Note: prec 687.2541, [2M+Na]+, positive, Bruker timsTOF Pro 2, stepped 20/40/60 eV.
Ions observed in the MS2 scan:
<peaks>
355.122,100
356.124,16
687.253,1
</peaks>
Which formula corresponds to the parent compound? C18H18F2N2O2
